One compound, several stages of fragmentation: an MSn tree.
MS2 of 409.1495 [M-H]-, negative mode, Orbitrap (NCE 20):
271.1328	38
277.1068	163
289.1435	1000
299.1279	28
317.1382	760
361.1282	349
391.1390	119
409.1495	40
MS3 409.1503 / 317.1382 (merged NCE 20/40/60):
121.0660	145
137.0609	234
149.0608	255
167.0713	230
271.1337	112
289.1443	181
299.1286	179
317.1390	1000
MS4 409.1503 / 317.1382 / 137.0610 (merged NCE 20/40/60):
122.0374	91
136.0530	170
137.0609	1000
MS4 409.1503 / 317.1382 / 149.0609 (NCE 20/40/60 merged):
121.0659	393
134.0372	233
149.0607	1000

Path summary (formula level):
C20H25O9-, minus C2H4O4 gives C18H21O5-, minus C10H12O3 gives C8H9O2-
C20H25O9-, minus C2H4O4 gives C18H21O5-, minus C9H12O3 gives C9H9O2-
1. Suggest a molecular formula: C20H26O9
2. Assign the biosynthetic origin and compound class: Terpenoids / Triterpenoids
3. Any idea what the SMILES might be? CC1=CC(=O)C(O)C2(C)C1CC1OC(=O)C(O)C3(O)C(C)C(O)C4(O)OCC13C42
4. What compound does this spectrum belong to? 13,21-dihydroeurycomanone
